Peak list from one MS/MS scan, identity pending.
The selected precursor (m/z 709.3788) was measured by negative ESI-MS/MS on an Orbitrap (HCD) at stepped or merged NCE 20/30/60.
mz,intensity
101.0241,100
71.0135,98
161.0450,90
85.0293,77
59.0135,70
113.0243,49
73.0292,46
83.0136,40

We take [M+HCOO]-, so the intact neutral weighs 709.3788 - 44.9982 = 664.3806 Da.
Against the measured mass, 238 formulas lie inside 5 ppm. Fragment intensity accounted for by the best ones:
C35H59F3O4S2 -0.1 ppm, 100%
C29H53FN6O10 -0.2 ppm, 100%
C33H48N10O5 -0.5 ppm, 100%
C31H56F4O10 -0.5 ppm, 100%
C36H56O11 -2.5 ppm, 100%
Rather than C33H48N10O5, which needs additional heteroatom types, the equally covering C36H56O11 is selected (-2.5 ppm, RDBE 9).
Reading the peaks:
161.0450 C6H9O5-, loss of C31H48O8
113.0243 C5H5O3-, loss of C32H52O10; hexuronic-acid or hexose ring fragment
101.0241 C4H5O3-, loss of C33H52O10
85.0293 C4H5O2-, loss of C33H52O11
73.0292 C3H5O2-, loss of C34H52O11
71.0135 C3H3O2-, loss of C34H54O11
59.0135 C2H3O2-, loss of C35H54O11; acetate or sugar cross-ring ion
Bond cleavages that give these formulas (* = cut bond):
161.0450 *C1OC(CO)C(O)C(O)C1O
101.0241 *C(O)C(O)C(*)CO
85.0293 *CC(=O)C(*)(C)O
71.0135 *C(=O)C(*)(C)O
Candidate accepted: C=C(C)CCC(=O)C(C)(O)C1C(O)CC2(C)C3CC=C4C(CC(O)C(OC5OC(CO)C(O)C(O)C5O)C4(C)C)C3(C)C(=O)CC12C, C36H56O11.
